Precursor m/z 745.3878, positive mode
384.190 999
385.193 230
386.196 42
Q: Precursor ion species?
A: [2M+Na]+
Q: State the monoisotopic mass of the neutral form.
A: 361.2002
Q: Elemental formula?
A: C19H27N3O4
Q: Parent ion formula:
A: C38H54N6NaO8+
Q: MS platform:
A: Bruker timsTOF Pro 2
Q: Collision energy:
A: 20/40/60 eV combined
Q: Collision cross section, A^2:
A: 269.2
